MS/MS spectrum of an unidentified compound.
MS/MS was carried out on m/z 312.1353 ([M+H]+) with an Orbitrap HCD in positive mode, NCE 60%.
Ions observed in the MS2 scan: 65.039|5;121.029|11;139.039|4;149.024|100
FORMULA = C17H17N3O3
SMILES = O=C(c1ccc2c(c1)OCO2)N1CCC(Nc2cccnc2)C1
